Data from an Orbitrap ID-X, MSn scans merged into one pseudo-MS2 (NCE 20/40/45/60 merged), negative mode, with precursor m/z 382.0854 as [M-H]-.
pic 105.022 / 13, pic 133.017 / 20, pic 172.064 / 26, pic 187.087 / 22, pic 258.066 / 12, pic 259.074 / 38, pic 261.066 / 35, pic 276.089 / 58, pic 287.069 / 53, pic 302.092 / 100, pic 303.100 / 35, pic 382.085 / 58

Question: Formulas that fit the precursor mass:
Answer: C12H19F6N3S2 (+0.6 ppm), C12H22N3O7PS (+2.8 ppm), C19H17N3O4S (-3.4 ppm), C11H18FN5O7S (+4.1 ppm); 74 CHNOPSFCl formulas within 5 ppm
Question: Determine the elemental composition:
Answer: C19H17N3O4S
Question: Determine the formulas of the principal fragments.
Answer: 187.087 C11H11N2O-
Question: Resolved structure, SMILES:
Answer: COc1cc(C#N)ccc1S(=O)(=O)Nc1ccc2c(c1)cc(C)c(=O)n2C
Question: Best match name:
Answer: NI-57
